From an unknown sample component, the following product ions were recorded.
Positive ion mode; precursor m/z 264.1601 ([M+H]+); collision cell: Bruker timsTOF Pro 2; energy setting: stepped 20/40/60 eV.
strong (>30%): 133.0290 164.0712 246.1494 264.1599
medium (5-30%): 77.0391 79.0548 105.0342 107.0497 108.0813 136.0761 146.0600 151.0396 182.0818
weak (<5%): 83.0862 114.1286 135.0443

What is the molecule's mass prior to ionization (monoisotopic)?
263.1521
Precursor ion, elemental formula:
C15H22NO3+
Which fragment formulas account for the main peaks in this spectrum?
246.1494 C15H20NO2+; 182.0818 C9H12NO3+; 164.0712 C9H10NO2+; 136.0761 C8H10NO+; 133.0290 C8H5O2+; 108.0813 C7H10N+; 107.0497 C7H7O+; 77.0391 C6H5+
Peak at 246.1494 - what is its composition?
C15H20NO2+
What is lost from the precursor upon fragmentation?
H2O (water) to 246.1494
Are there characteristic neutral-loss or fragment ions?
105.0342 = benzoyl, 77.0391 = phenyl
Give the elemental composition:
C15H21NO3
Determine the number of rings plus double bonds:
6
Which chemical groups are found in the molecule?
amide; phenol; alcohol; benzene ring
Any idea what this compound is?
N-cyclohexyl-4-hydroxy-3-(hydroxymethyl)-N-methylbenzamide
Propose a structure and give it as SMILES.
CN(C(=O)c1ccc(O)c(CO)c1)C1CCCCC1
